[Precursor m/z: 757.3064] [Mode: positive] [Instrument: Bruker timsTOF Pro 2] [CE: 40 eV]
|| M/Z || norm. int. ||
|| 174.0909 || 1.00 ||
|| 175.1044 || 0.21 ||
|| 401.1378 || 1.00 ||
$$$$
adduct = [2M+H]+
formula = C21H19FN4O2
precursor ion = C42H39F2N8O4+
